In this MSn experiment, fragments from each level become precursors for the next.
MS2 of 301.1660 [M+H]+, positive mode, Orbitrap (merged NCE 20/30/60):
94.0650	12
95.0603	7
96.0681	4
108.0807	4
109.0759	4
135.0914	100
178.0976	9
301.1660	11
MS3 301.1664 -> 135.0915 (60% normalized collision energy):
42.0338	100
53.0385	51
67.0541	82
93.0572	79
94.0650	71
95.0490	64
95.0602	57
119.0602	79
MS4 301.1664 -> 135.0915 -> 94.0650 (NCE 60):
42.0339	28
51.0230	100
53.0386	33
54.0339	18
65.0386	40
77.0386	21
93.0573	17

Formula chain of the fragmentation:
C16H21N4O2+ -(C8H10N2O2)-> C8H11N2+ -(C2H3N)-> C6H8N+
{"formula": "C16H20N4O2", "smiles": "C1CCC(NC(=O)Nc2cccc(OC)c2)c2cn(C)nc21"}
